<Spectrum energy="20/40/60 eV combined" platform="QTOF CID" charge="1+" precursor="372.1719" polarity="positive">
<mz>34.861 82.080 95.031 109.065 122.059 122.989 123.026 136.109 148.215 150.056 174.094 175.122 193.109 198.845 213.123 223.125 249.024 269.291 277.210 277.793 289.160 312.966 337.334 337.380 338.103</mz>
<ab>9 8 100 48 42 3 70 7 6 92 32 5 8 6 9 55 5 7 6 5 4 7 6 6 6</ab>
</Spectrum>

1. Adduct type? [M+H]+
2. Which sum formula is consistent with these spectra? C20H22FN3O3
3. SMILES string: CCc1c[nH]c(=O)c(C(=O)N2CCCN(C(=O)c3ccccc3F)CC2)c1
4. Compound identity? 5-ethyl-3-[4-(2-fluorobenzoyl)-1,4-diazepane-1-carbonyl]-1,2-dihydropyridin-2-one
